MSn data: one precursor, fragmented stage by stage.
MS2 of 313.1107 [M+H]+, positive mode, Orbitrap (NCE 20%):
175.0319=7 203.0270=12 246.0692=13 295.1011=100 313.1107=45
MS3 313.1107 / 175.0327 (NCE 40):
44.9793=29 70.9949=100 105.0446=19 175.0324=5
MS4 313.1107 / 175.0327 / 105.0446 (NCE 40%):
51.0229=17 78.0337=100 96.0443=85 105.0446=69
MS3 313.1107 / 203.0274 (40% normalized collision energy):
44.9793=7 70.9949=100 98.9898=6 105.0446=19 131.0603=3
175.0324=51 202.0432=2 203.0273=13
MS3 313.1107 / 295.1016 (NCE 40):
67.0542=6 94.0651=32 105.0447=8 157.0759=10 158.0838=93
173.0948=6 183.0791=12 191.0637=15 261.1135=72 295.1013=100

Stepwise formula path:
C16H17N4OS+, minus C7H10N2O gives C9H7N2S+
C16H17N4OS+, minus C6H10N2 gives C10H7N2OS+
C16H17N4OS+, minus H2O gives C16H15N4S+
- State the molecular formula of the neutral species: C16H16N4OS
- 2D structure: O=C(Cc1csc(-c2ccccn2)n1)NCCn1cccc1
